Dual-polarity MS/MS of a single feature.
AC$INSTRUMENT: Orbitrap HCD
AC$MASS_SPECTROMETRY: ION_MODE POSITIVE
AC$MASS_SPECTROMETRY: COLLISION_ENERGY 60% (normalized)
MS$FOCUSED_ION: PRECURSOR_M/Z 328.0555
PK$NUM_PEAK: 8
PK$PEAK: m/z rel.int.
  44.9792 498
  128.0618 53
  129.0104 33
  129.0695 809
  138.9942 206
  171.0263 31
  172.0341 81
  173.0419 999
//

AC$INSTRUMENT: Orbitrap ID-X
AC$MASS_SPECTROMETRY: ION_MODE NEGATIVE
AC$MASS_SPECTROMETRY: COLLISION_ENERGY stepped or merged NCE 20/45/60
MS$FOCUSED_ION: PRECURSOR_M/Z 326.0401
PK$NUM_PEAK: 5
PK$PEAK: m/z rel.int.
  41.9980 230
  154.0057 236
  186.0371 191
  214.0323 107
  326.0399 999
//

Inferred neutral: 327.0482 from 328.0555 as [M+H]+, 327.0474 from 326.0401 as [M-H]-
Assigned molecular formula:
C18H14ClNOS
Can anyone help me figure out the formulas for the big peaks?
from the [M-H]- precursor, 214.0323 C12H8NOS-, 186.0371 C11H8NS-, 154.0057 C7H5ClNO-, 41.9980 CNO-
Inferred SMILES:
O=C(NCc1ccccc1-c1ccsc1)c1cccc(Cl)c1
